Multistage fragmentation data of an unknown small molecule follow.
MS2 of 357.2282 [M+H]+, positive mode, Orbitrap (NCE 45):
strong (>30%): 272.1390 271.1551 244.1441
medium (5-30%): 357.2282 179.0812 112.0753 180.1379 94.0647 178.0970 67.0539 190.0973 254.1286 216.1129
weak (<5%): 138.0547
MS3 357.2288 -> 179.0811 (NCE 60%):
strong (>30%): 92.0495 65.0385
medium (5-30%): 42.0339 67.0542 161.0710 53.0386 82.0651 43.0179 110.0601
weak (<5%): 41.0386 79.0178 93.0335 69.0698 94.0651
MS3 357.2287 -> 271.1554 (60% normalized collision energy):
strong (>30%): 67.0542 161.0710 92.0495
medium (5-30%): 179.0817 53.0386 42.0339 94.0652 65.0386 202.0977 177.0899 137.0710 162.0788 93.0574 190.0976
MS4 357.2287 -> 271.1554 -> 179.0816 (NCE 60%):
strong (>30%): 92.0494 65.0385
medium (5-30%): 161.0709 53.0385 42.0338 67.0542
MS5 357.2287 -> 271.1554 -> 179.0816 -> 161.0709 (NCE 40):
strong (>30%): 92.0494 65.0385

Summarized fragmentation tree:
C20H29N4O2+ -(C5H10O)-> C15H19N4O+
1. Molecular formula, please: C20H28N4O2
2. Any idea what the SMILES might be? Cc1nc(N2CCCC(C(=O)NC3CCCC3)C2)c2c(C)c(C)oc2n1
3. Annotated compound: N-CYCLOPENTYL-1-{2,5,6-TRIMETHYLFURO[2,3-D]PYRIMIDIN-4-YL}PIPERIDINE-3-CARBOXAMIDE
